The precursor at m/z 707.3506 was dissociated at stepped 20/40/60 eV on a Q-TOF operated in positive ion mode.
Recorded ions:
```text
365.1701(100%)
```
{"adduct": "[2M+Na]+", "formula": "C17H22N6O2"}
